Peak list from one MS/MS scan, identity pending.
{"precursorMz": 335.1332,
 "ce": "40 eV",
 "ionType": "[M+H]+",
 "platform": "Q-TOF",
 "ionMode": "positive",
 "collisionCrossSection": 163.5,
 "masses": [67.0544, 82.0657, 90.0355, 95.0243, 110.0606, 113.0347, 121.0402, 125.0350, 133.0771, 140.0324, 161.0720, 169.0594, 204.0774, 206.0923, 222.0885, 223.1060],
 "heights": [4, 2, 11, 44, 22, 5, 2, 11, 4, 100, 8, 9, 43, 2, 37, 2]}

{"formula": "C13H17F3N4O3", "smiles": "C1CN(C(=O)N(C)CC(F)(F)F)CCC1n1ccc(C(=O)O)n1"}
